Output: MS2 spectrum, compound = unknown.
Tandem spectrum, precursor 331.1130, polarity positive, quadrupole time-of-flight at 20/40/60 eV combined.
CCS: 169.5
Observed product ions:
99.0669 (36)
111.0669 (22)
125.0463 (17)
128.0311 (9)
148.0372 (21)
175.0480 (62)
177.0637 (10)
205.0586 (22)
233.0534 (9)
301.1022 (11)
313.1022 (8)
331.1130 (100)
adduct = [M+H]+
neutral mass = 330.1052
precursor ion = C12H14F3N6O2+
fragments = 301.1022 C11H12F3N6O+; 233.0534 C9H8F3N2O2+; 205.0586 C8H8F3N2O+; 177.0637 C7H8F3N2+; 175.0480 C7H6F3N2+; 125.0463 C4H5N4O+; 111.0669 C4H7N4+; 99.0669 C3H7N4+
neutral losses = CH2O (formaldehyde) to 301.1022
formula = C12H13F3N6O2
rdbe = 8
groups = amide, pyrazole, trifluoromethyl
smiles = Cn1cnnc1NC(=O)Cn1nc(C(F)(F)F)c2c1CCOC2
